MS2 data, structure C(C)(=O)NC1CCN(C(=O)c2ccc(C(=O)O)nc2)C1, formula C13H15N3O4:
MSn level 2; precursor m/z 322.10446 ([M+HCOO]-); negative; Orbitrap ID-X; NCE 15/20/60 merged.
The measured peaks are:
{41.99807, 6};{44.99772, 3};{58.02932, 15};{232.10852, 13};{276.09856, 100}
